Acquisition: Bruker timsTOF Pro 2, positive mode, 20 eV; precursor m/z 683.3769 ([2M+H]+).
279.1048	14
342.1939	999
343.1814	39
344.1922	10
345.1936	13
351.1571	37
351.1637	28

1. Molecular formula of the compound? C18H23N5O2
